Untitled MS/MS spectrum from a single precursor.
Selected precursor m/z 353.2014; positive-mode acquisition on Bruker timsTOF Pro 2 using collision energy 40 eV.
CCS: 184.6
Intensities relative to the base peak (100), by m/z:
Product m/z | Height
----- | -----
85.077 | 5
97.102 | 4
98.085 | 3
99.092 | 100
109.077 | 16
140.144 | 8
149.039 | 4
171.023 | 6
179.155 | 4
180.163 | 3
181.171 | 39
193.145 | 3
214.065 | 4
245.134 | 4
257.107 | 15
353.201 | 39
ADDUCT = [M+H]+
NEUTRAL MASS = 352.1933
PRECURSOR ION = C17H29N4O2S+
FRAGMENTS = 181.171 C11H21N2+; 109.077 C6H9N2+; 99.092 C5H11N2+
FORMULA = C17H28N4O2S
RDBE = 6
GROUPS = tertiary amine, sulfonamide, piperazine, imidazole
SMILES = O=S(=O)(c1cnc2n1CCC2)N1CCN(CC2CCCCC2)CC1
